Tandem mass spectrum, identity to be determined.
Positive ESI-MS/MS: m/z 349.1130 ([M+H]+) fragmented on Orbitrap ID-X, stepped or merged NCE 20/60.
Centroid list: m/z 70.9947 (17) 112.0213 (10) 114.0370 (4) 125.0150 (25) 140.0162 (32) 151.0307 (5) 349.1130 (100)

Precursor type [M+H]+; M(neutral) = 349.1130 - 1.0073 = 348.1057 Da.
Of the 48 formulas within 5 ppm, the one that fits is C18H21ClN2OS (-1.7 ppm, RDBE 9).
Fragment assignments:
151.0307 C9H8Cl+, loss of C9H14N2OS
140.0162 C6H6NOS+, loss of C12H16ClN
125.0150 C7H6Cl+, loss of C11H16N2OS; chlorobenzyl
114.0370 C5H8NS+, loss of C13H14ClNO
112.0213 C5H6NS+, loss of C13H16ClNO
Compound: C(=O)(c1sc(C)nc1C)N1CCCCC(c2ccc(Cl)cc2)C1; Formula: C18H21ClN2OS
